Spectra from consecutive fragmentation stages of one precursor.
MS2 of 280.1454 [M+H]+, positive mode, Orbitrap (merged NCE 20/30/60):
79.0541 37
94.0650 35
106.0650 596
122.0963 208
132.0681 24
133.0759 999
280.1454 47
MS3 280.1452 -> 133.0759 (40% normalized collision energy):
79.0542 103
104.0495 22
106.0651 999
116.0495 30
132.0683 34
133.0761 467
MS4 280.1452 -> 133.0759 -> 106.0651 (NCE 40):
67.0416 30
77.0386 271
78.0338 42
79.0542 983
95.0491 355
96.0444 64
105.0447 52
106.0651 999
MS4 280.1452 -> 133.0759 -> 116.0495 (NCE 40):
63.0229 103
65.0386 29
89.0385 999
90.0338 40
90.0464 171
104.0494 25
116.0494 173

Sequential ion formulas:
C17H18N3O+ -(C9H9NO)-> C8H9N2+ -(CHN)-> C7H8N+
C17H18N3O+ -(C9H9NO)-> C8H9N2+ -(H3N)-> C8H6N+
1. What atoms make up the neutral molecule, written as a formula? C17H17N3O
2. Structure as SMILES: CCc1ccc(NC(=O)Nc2c[nH]c3ccccc23)cc1
